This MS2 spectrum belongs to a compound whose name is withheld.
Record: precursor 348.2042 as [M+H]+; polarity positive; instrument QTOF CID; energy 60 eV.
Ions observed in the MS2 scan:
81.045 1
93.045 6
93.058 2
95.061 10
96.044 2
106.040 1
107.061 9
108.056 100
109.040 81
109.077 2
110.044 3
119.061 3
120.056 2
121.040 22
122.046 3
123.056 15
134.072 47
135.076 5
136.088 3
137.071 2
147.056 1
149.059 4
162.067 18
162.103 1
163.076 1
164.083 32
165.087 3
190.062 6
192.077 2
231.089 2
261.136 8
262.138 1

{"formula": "C17H25N5O3", "smiles": "CCN(C)C(=O)C(NC(=O)c1oc(-c2cnn(C)c2)nc1C)C(C)C"}
